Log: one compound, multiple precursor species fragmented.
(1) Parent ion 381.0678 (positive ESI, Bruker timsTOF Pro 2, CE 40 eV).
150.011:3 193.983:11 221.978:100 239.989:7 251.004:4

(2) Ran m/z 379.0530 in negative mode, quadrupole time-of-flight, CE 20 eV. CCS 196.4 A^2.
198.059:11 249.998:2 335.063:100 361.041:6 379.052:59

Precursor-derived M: 380.0605 from 381.0678 as [M+H]+, 380.0603 from 379.0530 as [M-H]-.
- Molecular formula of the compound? C17H17ClN2O4S
- Fragment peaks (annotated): from the [M+H]+ precursor, 251.004 C11H8ClN2OS+, 221.978 C10H5ClNOS+, 193.983 C9H5ClNS+
- Structure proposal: O=C(O)CN(C(=O)c1csc(-c2ccc(Cl)cc2)n1)C1CCOCC1
